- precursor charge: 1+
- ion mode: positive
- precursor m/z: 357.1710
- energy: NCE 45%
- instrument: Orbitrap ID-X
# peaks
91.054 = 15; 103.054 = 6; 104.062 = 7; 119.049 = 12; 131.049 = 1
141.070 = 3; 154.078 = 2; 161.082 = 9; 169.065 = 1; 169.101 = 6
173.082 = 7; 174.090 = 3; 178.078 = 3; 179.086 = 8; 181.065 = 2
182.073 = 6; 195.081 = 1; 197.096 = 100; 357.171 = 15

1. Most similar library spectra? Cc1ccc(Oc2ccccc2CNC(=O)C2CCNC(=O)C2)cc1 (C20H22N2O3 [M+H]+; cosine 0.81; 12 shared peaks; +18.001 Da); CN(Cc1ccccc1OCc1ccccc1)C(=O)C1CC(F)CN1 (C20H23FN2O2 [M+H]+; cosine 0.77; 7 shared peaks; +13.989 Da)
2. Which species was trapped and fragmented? [M+H]+
3. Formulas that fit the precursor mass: C22H20N4O (0.0 ppm), C14H22ClFN8 (-0.8 ppm), C12H18F2N10O (+1.2 ppm), C15H26F2O7 (-2.6 ppm), C20H25N2O2P (-4.6 ppm); 31 CHNOPSFCl formulas within 5 ppm
4. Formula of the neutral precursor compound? C22H20N4O
5. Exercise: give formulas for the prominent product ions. 197.096 C14H13O+, 119.049 C8H7O+, 91.054 C7H7+
6. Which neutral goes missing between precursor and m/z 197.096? C8H8N4
7. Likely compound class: Diphenylethers
8. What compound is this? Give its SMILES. Nc1ccc2ncnc(NCCc3ccc(Oc4ccccc4)cc3)c2c1
